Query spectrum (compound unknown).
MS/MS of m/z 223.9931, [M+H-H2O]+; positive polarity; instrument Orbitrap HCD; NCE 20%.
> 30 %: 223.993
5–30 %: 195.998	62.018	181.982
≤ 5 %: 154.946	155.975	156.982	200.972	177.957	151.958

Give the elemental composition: C10H8ClNO2S. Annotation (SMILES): c1(Cl)ccc2sc(CCC(=O)O)nc2c1.
